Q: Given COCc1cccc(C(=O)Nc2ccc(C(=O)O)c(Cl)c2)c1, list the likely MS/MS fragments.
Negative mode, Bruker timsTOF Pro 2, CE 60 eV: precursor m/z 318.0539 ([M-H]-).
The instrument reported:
188.0719: 999 / 157.0537: 369 / 116.0134: 177 / 161.0607: 157 / 207.0693: 154 / 243.0447: 151 / 206.0616: 132 / 158.0371: 126 / 160.0764: 108 / 151.9898: 89 / 205.0542: 79 / 89.0399: 78
